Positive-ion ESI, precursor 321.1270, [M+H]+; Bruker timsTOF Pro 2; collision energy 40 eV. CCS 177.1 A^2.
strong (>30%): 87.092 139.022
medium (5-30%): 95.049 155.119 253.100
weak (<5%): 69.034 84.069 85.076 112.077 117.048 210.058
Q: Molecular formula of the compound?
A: C16H20N2O3S
Q: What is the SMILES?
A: O=C(CSc1ccc(O)cc1)N1CCN(C(=O)C2CC2)CC1
